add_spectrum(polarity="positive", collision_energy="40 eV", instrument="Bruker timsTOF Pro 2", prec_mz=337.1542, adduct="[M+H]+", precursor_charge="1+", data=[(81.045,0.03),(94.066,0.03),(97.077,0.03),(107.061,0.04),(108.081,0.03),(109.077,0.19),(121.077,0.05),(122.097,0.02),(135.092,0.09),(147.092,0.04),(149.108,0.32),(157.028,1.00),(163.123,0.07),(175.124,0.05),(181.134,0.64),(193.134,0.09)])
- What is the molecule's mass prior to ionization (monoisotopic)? 336.1465
- Write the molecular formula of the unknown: C15H21ClN6O
- Main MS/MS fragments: 193.134 C11H17N2O+; 181.134 C10H17N2O+; 157.028 C5H6ClN4+; 149.108 C9H13N2+; 109.077 C6H9N2+
- Functional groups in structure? pyrazole; pyrimidine; aryl chloride
- Structure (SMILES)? CCn1cc(C2OCCCC2CNc2ncnc(N)c2Cl)cn1
- What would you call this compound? 5-chloro-N4-{[(2R,3S)-2-(1-ethyl-1H-pyrazol-4-yl)oxan-3-yl]methyl}pyrimidine-4,6-diamine
